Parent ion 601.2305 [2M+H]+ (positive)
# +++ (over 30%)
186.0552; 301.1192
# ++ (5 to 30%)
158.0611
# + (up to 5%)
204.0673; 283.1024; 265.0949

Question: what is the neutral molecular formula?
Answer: C16H16N2O4
Question: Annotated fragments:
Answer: 301.1192 C16H17N2O4+, 186.0552 C11H8NO2+, 158.0611 C10H8NO+
Question: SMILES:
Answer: c12ccccc1c(=O)[nH]c(C(=O)NC1CC(C(=O)O)C1)c2C
Question: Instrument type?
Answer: Bruker timsTOF Pro 2
Question: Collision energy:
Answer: 40 eV
Question: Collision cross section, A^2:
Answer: 244.2
